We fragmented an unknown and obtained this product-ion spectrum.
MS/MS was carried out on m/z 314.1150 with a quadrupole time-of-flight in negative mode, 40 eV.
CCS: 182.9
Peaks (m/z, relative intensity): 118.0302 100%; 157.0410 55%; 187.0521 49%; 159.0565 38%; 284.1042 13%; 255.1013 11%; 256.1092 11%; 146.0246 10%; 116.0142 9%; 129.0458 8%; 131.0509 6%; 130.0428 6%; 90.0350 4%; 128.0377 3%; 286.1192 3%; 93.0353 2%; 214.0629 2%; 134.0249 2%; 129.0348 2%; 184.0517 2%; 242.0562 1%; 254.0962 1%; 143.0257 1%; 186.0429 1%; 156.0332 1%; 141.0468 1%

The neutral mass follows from [M-H]- as 314.1150 + 1.0073 = 315.1223 Da.
Candidates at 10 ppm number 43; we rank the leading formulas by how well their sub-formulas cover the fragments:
C16H17N3O4 +1.2 ppm, 100%
C9H14FN9O3 +6.1 ppm, 100%
C10H18N7O3P +4.5 ppm, 99%
Tie-break: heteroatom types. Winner C16H17N3O4 (+1.2 ppm, RDBE 10); runner-up C9H14FN9O3 needs more element kinds.
Fragment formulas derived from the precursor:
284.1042 C15H14N3O3-, loss of formaldehyde (CH2O)
256.1092 C14H14N3O2-, loss of C2H2O2
187.0521 C10H7N2O2-, loss of C6H9NO2
159.0565 C9H7N2O-, loss of C7H9NO3
157.0410 C9H5N2O-, loss of C7H11NO3
Verdict: c1c(-c2cc(C(=O)NCC3(C)COC3)[nH]n2)ccc2c1OCO2 (formula C16H17N3O4).
